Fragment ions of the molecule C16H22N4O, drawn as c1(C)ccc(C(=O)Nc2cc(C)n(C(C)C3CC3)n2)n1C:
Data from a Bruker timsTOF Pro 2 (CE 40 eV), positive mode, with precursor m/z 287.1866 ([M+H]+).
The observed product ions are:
strong (>30%): 96.0812 [C6H10N+] 122.0605 [C7H8NO+]
medium (5-30%): 69.0700 [C5H9+] 80.0495 [C5H6N+] 81.0572 [C5H7N+] 124.0509 [C5H6N3O+] 201.1143 [C11H13N4+] 269.1762 [C16H21N4+]
weak (<5%): 79.0541 [C6H7+] 94.0657 [C6H8N+] 120.0684 [C7H8N2+]
Ion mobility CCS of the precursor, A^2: 172.6
